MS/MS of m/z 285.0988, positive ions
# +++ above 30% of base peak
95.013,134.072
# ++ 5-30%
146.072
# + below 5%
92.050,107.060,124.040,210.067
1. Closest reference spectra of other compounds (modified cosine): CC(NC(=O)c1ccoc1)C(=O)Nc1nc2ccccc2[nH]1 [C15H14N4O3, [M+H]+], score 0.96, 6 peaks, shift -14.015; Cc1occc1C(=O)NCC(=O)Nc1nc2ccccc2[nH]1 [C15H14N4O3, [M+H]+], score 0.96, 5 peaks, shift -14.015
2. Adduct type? [M+H]+
3. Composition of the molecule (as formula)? C14H12N4O3
4. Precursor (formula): C14H13N4O3+
5. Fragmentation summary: 146.072 C8H8N3+, 134.072 C7H8N3+, 95.013 C5H3O2+
6. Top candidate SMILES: O=C(CNC(=O)c1ccoc1)Nc1nc2ccccc2[nH]1
7. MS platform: Bruker timsTOF Pro 2
8. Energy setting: 40 eV
9. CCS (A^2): 166.4
